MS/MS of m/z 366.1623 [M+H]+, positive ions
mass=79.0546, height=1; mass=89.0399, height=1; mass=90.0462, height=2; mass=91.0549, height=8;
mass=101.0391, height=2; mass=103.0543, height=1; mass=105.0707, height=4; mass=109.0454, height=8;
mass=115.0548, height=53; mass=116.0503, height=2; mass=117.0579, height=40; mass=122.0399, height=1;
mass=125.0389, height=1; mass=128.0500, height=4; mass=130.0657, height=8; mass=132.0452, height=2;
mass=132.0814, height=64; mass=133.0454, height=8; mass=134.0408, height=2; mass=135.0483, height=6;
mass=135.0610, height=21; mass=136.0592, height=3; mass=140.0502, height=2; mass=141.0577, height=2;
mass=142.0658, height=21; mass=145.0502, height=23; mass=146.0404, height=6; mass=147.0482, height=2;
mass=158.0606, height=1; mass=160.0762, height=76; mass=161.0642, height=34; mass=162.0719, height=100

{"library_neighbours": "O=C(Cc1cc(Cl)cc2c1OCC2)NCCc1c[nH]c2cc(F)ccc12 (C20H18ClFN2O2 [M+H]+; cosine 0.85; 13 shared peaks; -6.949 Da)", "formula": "C21H20FN3O2", "groups": "amide; lactam; benzene ring; indole; aryl fluoride", "smiles": "c12ccccc1N(C)C(=O)CC2C(=O)NCCc1c[nH]c2ccc(F)cc12", "name": "N-[2-(5-fluoro-1H-indol-3-yl)ethyl]-1-methyl-2-oxo-1,2,3,4-tetrahydroquinoline-4-carboxamide", "instrument": "Bruker timsTOF Pro 2", "collision_energy": "60 eV", "ccs": "178.5"}
